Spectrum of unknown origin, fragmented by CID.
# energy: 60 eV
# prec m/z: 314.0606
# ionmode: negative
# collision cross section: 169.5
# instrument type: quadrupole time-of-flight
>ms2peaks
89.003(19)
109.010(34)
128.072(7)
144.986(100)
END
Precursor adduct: [M-H]-. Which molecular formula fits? C14H15ClFNO4. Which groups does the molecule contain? carboxylic acid; amide; benzene ring; pyrrolidine; aryl fluoride; aryl chloride. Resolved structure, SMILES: CC1(C(=O)O)CCN(C(=O)COc2ccc(F)cc2Cl)C1.
